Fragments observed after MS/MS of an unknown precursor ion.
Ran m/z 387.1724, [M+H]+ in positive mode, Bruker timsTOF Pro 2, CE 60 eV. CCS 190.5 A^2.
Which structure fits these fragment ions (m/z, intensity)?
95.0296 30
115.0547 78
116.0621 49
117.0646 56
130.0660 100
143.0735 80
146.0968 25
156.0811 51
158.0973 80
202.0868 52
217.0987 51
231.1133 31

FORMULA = C21H23FN2O4
RDBE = 11
GROUPS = alcohol; tertiary amine; carbamate; benzene ring; aryl fluoride
SMILES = O=C1OCCN1c1cccc2c1CCN(CC(O)COc1ccc(F)cc1)C2
